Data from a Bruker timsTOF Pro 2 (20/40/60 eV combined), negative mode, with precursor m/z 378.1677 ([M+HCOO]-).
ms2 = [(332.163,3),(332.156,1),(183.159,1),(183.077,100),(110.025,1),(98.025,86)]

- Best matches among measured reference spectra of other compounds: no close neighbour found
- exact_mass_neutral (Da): 333.1689
- Formulas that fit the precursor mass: C12H26F3N3O2S (-0.9 ppm), C17H23N3O4 (+1.9 ppm), C16H28ClNO4 (-3.6 ppm), C12H24ClN7O2 (+4.5 ppm), C11H25F2N3O6 (-4.9 ppm); 32 CHNOPSFCl formulas within 10 ppm
- Elemental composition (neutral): C17H23N3O4
- Can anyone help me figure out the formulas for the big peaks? 183.077 C8H11N2O3-; 98.025 C4H4NO2-
- Degrees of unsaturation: 8
- Contained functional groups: amide; lactam; benzene ring
- Which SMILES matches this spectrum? CCOc1ccc(N2CC(C(=O)NCCNC(C)=O)CC2=O)cc1
